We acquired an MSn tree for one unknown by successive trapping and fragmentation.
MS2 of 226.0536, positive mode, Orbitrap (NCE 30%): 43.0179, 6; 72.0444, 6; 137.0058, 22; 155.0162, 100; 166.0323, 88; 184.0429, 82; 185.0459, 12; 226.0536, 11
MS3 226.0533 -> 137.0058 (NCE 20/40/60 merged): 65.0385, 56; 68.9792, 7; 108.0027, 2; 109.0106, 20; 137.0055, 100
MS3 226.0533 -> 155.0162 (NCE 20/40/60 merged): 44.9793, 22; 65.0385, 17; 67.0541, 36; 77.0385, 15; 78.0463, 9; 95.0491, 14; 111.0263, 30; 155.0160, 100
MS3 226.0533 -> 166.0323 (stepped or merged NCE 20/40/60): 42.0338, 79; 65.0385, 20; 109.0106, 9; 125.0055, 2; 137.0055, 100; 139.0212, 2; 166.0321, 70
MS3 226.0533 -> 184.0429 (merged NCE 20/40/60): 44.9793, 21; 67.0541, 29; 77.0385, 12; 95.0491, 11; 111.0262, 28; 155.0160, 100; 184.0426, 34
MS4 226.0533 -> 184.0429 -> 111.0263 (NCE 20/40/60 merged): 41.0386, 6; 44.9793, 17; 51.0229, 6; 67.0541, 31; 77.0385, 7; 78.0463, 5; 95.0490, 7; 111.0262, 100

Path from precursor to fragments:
C10H12NO3S+ -(C3H7NO2)-> C7H5OS+
C10H12NO3S+ -(C3H5NO)-> C7H7O2S+
C10H12NO3S+ -(C2H4O2)-> C8H8NOS+
C10H12NO3S+ -(C2H2O)-> C8H10NO2S+ -(C2H3NO2)-> C6H7S+
adduct	[M+H]+
formula	C10H11NO3S
smiles	CC(=O)N1CCc2sc(C(=O)O)cc2C1
